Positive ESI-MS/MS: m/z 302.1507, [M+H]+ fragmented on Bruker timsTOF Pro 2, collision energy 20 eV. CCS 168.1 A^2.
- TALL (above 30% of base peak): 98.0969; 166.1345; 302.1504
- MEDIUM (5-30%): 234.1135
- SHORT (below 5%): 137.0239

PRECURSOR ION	C16H20N3O3+
FORMULA	C16H19N3O3
RDBE	9
GROUPS	amide; phenol; benzene ring; piperidine; imidazole
SMILES	CC1CCN(C(=O)c2ccc(O)cc2O)CC1n1ccnc1
